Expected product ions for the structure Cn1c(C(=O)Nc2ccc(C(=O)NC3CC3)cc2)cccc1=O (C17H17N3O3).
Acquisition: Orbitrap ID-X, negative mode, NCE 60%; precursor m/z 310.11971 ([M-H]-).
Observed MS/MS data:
**30-100%** 92.05061 [C6H6N-] 108.04564 [C6H6NO-]
**5-30%** 41.99834 [CNO-] 80.02673 81.03458 118.03005 [C7H4NO-]
**0-5%** 78.03490 [C5H4N-] 82.02982 [C4H4NO-] 152.03566
